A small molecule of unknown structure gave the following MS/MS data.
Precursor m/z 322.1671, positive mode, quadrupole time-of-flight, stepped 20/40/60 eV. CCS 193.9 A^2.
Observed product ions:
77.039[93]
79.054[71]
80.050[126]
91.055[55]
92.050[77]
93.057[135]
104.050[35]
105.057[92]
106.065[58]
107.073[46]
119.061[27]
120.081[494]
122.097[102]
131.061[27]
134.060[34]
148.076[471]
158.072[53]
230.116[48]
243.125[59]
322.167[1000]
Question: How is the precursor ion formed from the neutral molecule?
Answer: [M+H]+
Question: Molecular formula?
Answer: C18H19N5O
Question: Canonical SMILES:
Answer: c1c(NC(=O)c2cccc(N(C)C)c2)cnn1Cc1ccncc1
